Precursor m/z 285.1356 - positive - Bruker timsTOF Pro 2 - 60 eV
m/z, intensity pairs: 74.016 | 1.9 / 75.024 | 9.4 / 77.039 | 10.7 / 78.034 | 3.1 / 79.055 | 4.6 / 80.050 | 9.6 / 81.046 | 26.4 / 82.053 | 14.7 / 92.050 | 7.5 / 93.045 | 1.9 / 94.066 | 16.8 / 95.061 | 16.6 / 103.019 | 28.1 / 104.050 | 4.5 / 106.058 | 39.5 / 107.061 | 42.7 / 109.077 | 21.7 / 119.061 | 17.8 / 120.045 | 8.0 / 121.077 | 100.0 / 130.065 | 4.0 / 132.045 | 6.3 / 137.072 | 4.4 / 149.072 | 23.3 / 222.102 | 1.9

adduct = [M+H]+
formula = C15H16N4O2
smiles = c1cc(C(N)=O)ccc1NC(=O)C1CCc2nccn2C1
